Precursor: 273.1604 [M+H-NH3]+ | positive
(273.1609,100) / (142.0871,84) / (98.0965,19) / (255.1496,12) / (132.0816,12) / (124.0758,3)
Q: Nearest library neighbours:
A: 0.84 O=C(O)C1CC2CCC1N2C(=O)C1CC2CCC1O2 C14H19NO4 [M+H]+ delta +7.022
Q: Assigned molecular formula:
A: C16H23N3O2
Q: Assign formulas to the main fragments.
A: 255.1496 C16H19N2O+, 142.0871 C7H12NO2+, 132.0816 C9H10N+, 98.0965 C6H12N+
Q: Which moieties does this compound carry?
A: alcohol, primary amine, urea, benzene ring, piperidine
Q: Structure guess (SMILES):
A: CC1(O)CCN(C(=O)NC2Cc3ccccc3C2N)CC1
Q: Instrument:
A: Bruker timsTOF Pro 2
Q: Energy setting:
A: 20 eV
Q: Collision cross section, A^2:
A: 164.1
